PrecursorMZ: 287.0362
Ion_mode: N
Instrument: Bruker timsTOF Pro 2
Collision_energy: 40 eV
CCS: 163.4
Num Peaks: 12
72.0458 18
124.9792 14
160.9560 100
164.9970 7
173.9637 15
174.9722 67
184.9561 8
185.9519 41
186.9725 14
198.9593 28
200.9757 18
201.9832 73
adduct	[M-H]-
neutral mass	288.0432
precursor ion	C12H13Cl2N2O2-
formula	C12H14Cl2N2O2
rdbe	6
smiles	CC(CN)C(=O)NC1COc2c1ccc(Cl)c2Cl
